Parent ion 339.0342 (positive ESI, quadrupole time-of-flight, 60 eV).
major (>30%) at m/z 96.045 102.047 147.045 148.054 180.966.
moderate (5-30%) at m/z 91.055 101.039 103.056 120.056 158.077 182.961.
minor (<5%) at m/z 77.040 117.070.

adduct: [M+H]+
precursor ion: C14H16BrN2O3+
fragments: 148.054 C9H8O2+, 147.045 C9H7O2+, 102.047 C8H6+
diagnostic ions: 77.040 = phenyl
formula: C14H15BrN2O3
smiles: Cc1nocc1CNC(C)(C(=O)O)c1cccc(Br)c1
